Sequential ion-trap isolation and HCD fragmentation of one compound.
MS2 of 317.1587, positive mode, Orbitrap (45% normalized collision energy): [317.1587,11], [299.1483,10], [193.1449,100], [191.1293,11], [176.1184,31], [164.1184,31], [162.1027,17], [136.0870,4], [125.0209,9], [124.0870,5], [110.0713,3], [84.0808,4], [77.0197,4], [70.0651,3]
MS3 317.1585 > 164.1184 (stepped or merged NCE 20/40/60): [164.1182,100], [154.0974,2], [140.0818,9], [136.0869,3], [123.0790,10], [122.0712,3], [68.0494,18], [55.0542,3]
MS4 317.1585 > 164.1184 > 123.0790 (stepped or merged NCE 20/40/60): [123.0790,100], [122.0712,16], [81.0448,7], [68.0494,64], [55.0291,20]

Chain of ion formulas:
C14H20F3N4O+ -(C5H6F3NO)-> C9H14N3+ -(C3H5)-> C6H9N3+
Precursor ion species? [M+H]+. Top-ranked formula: C14H19F3N4O. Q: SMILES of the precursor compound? O=C(CCC(F)(F)F)N1CCCC(c2n[nH]c(C3CC3)n2)C1.
